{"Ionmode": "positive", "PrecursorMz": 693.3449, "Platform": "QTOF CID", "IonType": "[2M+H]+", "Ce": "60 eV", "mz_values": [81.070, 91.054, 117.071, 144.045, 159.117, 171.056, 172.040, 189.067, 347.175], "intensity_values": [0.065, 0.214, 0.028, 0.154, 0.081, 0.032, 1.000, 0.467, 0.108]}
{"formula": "C22H22N2O2", "precursor_ion": "C44H45N4O4+", "smiles": "O=C(NC1CCCC(c2ccccc2)C1)c1cc2ccccc2c(=O)[nH]1"}
